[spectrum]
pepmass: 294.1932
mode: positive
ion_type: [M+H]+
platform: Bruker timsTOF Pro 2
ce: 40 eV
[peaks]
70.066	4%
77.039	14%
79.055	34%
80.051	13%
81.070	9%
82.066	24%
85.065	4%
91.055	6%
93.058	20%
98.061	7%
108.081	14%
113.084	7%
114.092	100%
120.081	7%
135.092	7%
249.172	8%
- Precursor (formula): C14H24N5O2+
- Assign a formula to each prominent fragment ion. 114.092 C6H12NO+; 82.066 C5H8N+; 79.055 C6H7+
- Looking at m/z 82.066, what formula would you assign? C5H8N+
- What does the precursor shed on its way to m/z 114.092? C8H12N4O
- Molecular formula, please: C14H23N5O2
- Enter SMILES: COCC1(C(N)=O)CCCN1Cc1cn(CC2CC2)nn1
